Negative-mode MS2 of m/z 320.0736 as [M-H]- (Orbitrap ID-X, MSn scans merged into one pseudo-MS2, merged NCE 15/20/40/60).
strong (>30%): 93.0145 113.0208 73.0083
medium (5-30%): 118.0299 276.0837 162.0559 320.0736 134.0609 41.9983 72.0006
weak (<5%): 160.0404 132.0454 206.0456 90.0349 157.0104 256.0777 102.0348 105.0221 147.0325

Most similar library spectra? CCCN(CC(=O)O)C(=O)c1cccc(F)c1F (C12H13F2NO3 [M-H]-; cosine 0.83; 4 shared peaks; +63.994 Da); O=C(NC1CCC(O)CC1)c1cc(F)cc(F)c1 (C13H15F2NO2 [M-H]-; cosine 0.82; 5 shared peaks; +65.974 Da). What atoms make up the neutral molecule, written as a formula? C16H13F2NO4. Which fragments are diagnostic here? 41.9983 = cyanate. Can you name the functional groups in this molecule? carboxylic acid; amide; methoxy; benzene ring; aryl fluoride. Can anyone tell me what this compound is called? 4-{[(2,5-difluorophenyl)formamido]methyl}-2-methoxybenzoic acid. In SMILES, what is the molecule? COc1cc(CNC(=O)c2cc(F)ccc2F)ccc1C(=O)O.
